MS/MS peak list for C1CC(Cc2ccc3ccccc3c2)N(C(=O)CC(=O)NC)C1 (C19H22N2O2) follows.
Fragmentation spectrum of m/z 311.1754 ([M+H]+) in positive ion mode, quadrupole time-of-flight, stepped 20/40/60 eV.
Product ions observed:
(70.0653 87) C4H8N+
(100.0396 151) C4H6NO2+
(115.0547 112)
(141.0705 999) C11H9+
(153.0701 80) C12H9+
(165.0704 147) C13H9+
(166.0774 81) C13H10+
(167.0859 177) C13H11+
(195.1174 458) C15H15+
(212.1438 119) C15H18N+
(238.1230 367) C16H16NO+
(311.1760 787) C19H23N2O2+
